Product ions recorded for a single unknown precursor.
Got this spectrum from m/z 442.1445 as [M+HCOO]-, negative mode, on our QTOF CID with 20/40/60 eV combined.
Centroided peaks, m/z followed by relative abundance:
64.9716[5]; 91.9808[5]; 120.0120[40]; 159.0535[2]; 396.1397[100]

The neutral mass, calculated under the [M+HCOO]- assumption, is 442.1445 - 44.9982 = 397.1463 Da.
Elemental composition C21H23N3O3S (+0.7 ppm, RDBE 12), picked from 119 formulas within 10 ppm.
Which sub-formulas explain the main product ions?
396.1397 C21H22N3O3S-, loss of formic acid from the adduct (CH2O2)
120.0120 C3H6NO2S-, loss of C19H18N2O3
91.9808 CH2NO2S-, loss of C21H22N2O3
64.9716 HO2S-, loss of C22H23N3O3
Fragment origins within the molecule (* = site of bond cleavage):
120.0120 *N1CCCS1(=O)=O
The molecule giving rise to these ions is c1ccc2c(C(=O)NCCN3CCCS3(=O)=O)cn(Cc3ccccc3)c2c1 (C21H23N3O3S).
